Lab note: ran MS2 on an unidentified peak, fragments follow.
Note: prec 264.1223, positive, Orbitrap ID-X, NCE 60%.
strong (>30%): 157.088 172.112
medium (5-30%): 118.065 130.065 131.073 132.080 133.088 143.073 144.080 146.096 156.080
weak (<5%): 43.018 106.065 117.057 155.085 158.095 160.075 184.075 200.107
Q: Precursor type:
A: [M+H]+
Q: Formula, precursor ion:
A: C14H18NO4+
Q: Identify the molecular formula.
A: C14H17NO4
Q: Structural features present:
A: carboxylic acid; lactam; alcohol; benzene ring
Q: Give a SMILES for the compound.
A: CC(O)(CN1C(=O)C(C)(C)c2ccccc21)C(=O)O
